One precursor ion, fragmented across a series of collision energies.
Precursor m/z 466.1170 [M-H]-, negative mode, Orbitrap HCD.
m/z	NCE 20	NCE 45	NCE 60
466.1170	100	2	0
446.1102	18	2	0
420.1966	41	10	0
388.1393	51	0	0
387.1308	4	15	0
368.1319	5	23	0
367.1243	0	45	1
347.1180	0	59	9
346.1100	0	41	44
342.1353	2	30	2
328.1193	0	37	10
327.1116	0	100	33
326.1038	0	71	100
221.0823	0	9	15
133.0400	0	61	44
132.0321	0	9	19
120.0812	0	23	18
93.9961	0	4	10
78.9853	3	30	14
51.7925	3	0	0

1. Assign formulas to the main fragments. 446.1102 C20H18F2N5O3S-, 388.1393 C19H17F3N5O-, 387.1308 C19H16F3N5O-, 368.1319 C19H16F2N5O-, 120.0812 C8H10N-, 93.9961 CH4NO2S-, 78.9853 CH3O2S-
2. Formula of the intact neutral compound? C20H20F3N5O3S
3. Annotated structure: CN(c1cccc(CNc2nc(Nc3ccc(O)cc3)ncc2C(F)(F)F)c1)S(C)(=O)=O
